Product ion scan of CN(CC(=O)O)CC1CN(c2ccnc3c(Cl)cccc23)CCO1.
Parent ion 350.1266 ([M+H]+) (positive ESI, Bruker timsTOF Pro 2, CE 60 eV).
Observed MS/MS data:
large, 30-100%: [191.0369 [C10H8ClN2+]	74.0600 [C3H8NO+]	205.0528 [C11H10ClN2+]	164.0266 [C9H7ClN+]	190.0353	177.0343	102.0554 [C4H8NO2+]	169.0759 [C11H9N2+]]
Ion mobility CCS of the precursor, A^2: 178.3
